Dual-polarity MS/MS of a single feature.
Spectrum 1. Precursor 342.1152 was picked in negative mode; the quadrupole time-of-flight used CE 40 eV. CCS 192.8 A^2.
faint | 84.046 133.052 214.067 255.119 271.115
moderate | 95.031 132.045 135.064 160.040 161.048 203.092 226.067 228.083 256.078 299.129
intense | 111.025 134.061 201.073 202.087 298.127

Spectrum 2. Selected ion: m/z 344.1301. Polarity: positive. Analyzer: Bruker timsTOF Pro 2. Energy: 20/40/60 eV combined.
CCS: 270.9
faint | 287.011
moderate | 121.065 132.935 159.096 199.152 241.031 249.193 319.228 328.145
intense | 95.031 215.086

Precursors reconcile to 343.1225 from 342.1152 as [M-H]-, 343.1228 from 344.1301 as [M+H]+.
FORMULA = C19H18FNO4
FRAGMENTS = from the [M-H]- precursor, 298.127 C18H17FNO2-, 202.087 C12H12NO2-, 201.073 C13H10FO-, 134.061 C8H8NO-, 111.025 C6H4FO-
SMILES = Cc1cc(CNC(=O)C2(C(=O)O)CC2)ccc1Oc1ccc(F)cc1
